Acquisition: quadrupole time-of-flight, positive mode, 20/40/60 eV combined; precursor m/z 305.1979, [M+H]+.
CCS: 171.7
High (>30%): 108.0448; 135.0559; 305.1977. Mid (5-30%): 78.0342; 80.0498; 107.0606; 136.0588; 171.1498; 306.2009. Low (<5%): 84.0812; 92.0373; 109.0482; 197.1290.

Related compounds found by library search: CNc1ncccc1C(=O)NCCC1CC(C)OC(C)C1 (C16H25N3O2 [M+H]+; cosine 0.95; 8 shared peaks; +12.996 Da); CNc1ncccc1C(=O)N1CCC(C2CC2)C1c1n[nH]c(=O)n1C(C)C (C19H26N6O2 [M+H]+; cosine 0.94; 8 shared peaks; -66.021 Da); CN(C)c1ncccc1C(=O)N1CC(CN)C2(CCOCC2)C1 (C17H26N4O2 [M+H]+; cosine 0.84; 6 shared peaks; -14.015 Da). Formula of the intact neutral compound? C16H24N4O2. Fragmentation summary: 135.0559 C7H7N2O+; 108.0448 C6H6NO+; 78.0342 C5H4N+. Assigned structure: CNc1ncccc1C(=O)N1CC(C)C(NC(=O)C(C)C)C1.
